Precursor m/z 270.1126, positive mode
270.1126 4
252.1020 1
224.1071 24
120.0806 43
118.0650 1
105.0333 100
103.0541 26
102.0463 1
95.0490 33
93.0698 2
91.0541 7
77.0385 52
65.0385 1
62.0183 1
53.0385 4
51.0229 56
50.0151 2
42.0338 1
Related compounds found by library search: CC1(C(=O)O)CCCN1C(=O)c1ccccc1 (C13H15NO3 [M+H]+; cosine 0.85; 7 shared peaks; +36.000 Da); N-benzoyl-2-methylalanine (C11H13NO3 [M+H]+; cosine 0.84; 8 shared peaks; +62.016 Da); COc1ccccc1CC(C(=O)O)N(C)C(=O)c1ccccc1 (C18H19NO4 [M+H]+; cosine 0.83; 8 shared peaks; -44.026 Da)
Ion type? [M+H]+
What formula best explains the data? C16H15NO3
Major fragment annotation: 224.1071 C15H14NO+; 120.0806 C8H10N+; 105.0333 C7H5O+; 103.0541 C8H7+; 91.0541 C7H7+; 77.0385 C6H5+
NPClassifier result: Amino acids and Peptides > Small peptides
Any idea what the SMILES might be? c1cccc(CC(NC(=O)c2ccccc2)C(=O)O)c1
Which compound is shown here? N-Benzoyl-l-phenylalanine
Instrument: Orbitrap ID-X, MSn scans merged into one pseudo-MS2
Which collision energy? merged NCE 15/20/40/60
